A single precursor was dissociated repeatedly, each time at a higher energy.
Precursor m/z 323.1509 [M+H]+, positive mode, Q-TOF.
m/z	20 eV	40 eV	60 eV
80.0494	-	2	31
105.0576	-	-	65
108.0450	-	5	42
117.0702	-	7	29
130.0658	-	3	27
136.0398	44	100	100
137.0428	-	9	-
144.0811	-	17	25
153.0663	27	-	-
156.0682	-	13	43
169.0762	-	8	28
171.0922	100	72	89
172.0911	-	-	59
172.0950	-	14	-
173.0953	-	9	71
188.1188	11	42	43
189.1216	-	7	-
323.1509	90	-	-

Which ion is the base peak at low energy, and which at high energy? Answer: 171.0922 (C11H11N2+) and 136.0398 (C7H6NO2+), respectively.
Question: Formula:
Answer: C18H18N4O2
Question: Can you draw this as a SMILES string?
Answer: Cc1ccc(C(=O)NC(C)c2cccc(-n3ccnc3)c2)c(=O)[nH]1
Question: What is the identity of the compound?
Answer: N-{1-[3-(1H-imidazol-1-yl)phenyl]ethyl}-6-methyl-2-oxo-1,2-dihydropyridine-3-carboxamide
